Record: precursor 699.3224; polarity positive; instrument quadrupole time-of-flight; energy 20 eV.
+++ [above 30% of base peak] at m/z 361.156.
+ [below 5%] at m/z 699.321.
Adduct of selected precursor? [2M+Na]+. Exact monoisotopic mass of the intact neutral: 338.1664. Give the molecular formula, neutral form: C17H26N2O3S.
